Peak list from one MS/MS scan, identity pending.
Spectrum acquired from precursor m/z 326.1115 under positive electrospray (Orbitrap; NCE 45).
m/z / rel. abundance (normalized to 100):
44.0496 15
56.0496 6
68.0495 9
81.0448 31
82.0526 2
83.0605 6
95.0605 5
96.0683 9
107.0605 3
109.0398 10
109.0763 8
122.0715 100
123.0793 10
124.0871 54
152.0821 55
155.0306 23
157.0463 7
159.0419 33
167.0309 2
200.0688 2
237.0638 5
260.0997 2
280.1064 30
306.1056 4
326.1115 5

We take [M+H]+, so the intact neutral weighs 326.1115 - 1.0073 = 325.1042 Da.
Considering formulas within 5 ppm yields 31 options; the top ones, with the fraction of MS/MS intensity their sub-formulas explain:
C10H20FN5O2S2 -0.1 ppm, 100%
C15H14F3N3O2 +1.3 ppm, 100%
C9H16FN5O7 +2.6 ppm, 100%
Both C15H14F3N3O2 and C9H16FN5O7 account for the product ions equally. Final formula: C15H14F3N3O2 (+1.3 ppm, RDBE 9).
Taking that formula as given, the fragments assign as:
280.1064 C14H13F3N3+, loss of CH2O2
159.0419 C8H6F3+, loss of C7H9N3O2
155.0306 C8H5F2O+, loss of C7H10FN3O
152.0821 C7H10N3O+, loss of C8H5F3O
124.0871 C6H10N3+, loss of C9H5F3O2
122.0715 C6H8N3+, loss of C9H7F3O2
81.0448 C4H5N2+, loss of C11H10F3NO2
Proposed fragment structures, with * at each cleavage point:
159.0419 *C(*)c1cccc(C(F)(F)F)c1
152.0821 *C(=O)N1CCn2ccnc2C1
124.0871 *N1CCn2ccnc2C1
122.0715 *N1CCn2ccnc2C1
Annotation: O=C(C(O)c1cccc(C(F)(F)F)c1)N1CCn2ccnc2C1, C15H14F3N3O2
This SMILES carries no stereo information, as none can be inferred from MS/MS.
